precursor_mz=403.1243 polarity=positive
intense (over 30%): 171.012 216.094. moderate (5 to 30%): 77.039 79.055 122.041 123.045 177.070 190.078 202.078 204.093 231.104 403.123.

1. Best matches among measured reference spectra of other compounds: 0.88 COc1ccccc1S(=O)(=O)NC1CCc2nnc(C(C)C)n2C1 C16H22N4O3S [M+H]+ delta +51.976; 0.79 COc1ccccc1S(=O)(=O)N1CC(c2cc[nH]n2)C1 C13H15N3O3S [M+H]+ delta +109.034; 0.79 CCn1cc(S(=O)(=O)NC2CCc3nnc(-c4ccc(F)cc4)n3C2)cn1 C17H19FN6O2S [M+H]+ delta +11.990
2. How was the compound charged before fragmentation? [M+H]+
3. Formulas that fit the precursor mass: C14H14F4N8O2 (-1.4 ppm), C19H19FN4O3S (+2.1 ppm), C22H21F2O3P (-6.5 ppm); 180 CHNOPSFCl formulas within 10 ppm
4. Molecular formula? C19H19FN4O3S
5. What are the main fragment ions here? 216.094 C12H11FN3+; 190.078 C10H9FN3+; 171.012 C7H7O3S+; 79.055 C6H7+; 77.039 C6H5+
6. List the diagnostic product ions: 77.039 = phenyl
7. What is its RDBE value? 12
8. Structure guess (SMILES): COc1ccccc1S(=O)(=O)NC1CCc2nnc(-c3ccc(F)cc3)n2C1
9. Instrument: Bruker timsTOF Pro 2
10. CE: 40 eV
11. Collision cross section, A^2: 190.3
